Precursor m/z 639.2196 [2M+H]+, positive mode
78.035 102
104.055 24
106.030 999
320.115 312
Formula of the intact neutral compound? C17H13N5O2
What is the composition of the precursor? C34H27N10O4+
Major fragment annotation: 320.115 C17H14N5O2+; 78.035 C5H4N+
Please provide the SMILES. Cc1c[nH]c(=O)n1-c1cccc(-c2noc(-c3cccnc3)n2)c1
MS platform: Bruker timsTOF Pro 2
CE: 60 eV
CCS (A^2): 247.4
